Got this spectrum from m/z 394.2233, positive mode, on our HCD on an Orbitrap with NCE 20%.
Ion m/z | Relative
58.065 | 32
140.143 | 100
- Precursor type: [M+H]+
- Exact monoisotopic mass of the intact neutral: 393.2165
- What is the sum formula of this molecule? C22H27N5O2
- Interpreted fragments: 140.143 C9H18N+, 58.065 C3H8N+
- Top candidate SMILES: CC1(C)CC(Oc2ccc(-c3ccc(-c4cn[nH]c4)cc3O)nn2)CC(C)(C)N1
- Name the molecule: Branaplam
